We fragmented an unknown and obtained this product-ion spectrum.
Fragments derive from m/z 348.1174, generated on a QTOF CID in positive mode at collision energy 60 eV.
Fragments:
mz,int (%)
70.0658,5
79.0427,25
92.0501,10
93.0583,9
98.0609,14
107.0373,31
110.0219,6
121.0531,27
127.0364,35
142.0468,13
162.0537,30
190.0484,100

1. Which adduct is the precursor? [M+H]+
2. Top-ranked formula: C14H16F3N3O4
3. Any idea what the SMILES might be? O=C(O)C1CCN(C(=O)NCc2cccc(OCC(F)(F)F)n2)C1
